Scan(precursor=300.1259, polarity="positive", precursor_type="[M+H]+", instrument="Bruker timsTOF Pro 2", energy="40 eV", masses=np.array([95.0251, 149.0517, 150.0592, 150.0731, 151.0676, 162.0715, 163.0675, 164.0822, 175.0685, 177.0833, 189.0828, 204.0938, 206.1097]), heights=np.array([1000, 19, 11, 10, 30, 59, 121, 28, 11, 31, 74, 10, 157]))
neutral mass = 299.1182
precursor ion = C15H15FN5O+
fragments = 206.1097 C11H13FN3+; 189.0828 C11H10FN2+; 177.0833 C10H10FN2+; 163.0675 C9H8FN2+; 162.0715 C10H9FN+; 151.0676 C8H8FN2+; 95.0251 C4H3N2O+
formula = C15H14FN5O
rdbe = 11
groups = amide, aniline nitrogen, nitrile, benzene ring, piperazine, pyrazole, aryl fluoride
smiles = N#Cc1c(F)cccc1N1CCN(C(=O)c2cc[nH]n2)CC1
name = 2-fluoro-6-[4-(1H-pyrazole-3-carbonyl)piperazin-1-yl]benzonitrile
